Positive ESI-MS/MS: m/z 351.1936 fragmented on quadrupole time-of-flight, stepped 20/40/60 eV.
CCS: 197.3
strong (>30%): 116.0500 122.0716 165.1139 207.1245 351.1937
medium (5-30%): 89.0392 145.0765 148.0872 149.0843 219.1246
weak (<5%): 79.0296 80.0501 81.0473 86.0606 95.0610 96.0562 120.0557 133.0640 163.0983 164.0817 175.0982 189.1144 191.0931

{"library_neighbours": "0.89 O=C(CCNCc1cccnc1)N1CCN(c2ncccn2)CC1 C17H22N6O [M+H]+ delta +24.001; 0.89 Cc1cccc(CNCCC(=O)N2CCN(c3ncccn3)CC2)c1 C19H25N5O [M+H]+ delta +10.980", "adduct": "[M+H]+", "formula": "C19H22N6O", "rdbe": "12", "groups": "amide; secondary amine; nitrile; benzene ring; piperazine; pyrimidine", "smiles": "N#Cc1ccc(CNCCC(=O)N2CCN(c3ncccn3)CC2)cc1", "name": "4-[({3-oxo-3-[4-(pyrimidin-2-yl)piperazin-1-yl]propyl}amino)methyl]benzonitrile"}
